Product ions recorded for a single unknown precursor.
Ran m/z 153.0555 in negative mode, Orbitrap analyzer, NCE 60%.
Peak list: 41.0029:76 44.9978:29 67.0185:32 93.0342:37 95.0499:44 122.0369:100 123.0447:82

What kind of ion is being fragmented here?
[M-H]-
Assigned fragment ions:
123.0447 C7H7O2-, 122.0369 C7H6O2-, 95.0499 C6H7O-, 93.0342 C6H5O-
Deduce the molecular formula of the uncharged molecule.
C8H10O3
How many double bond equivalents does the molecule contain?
4
Natural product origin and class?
Shikimates and Phenylpropanoids > Phenylethanoids (C6-C2)
Functional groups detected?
phenol; alcohol; benzene ring
Write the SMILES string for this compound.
OCCc1ccc(O)c(O)c1
Any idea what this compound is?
Hydroxytyrosol
